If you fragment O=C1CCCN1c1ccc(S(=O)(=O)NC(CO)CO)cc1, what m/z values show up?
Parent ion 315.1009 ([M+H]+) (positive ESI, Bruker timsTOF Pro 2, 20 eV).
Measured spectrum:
74.060 [14] (C3H8NO+)
160.076 [25] (C10H10NO+)
176.071 [17]
188.082 [6]
224.038 [100] (C10H10NO3S+)
242.049 [17] (C10H12NO4S+)
297.091 [8] (C13H17N2O4S+)
315.101 [8] (C13H19N2O5S+)
